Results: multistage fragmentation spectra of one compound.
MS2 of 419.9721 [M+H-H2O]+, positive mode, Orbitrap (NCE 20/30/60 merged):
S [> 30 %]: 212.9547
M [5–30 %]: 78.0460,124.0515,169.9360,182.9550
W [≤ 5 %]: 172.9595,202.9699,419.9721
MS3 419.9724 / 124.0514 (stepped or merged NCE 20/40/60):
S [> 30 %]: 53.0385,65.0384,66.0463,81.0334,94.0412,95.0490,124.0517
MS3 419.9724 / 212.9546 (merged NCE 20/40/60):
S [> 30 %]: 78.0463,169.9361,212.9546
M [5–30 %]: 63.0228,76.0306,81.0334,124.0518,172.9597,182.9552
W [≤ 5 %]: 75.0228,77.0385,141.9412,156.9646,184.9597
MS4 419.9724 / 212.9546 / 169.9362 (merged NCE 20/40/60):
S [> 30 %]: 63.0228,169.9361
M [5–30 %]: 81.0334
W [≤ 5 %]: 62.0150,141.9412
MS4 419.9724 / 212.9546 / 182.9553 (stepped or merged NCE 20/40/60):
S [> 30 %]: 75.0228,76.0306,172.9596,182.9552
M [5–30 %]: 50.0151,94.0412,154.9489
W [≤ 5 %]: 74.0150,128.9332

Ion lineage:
C18H15BrNO2S2+, minus C10H9NS2 gives C8H6BrO2+, minus C2H3O gives C6H3BrO+
formula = C18H16BrNO3S2
smiles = C(O)(CNC(=O)c1cc(OC)ccc1Br)(c1ccsc1)c1cccs1
